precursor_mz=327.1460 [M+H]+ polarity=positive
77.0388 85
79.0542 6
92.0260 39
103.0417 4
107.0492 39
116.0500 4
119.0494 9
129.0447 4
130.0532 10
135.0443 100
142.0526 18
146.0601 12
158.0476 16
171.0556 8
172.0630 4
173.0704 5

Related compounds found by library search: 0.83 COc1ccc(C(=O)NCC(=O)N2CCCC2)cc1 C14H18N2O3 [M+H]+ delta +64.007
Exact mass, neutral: 326.1379
Molecular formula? C17H18N4O3
Precursor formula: C17H19N4O3+
In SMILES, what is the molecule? COc1ccc(-c2nc(C#N)c(N3CCC(C(N)=O)CC3)o2)cc1
MS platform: Bruker timsTOF Pro 2
Collision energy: 60 eV
CCS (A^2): 182.2
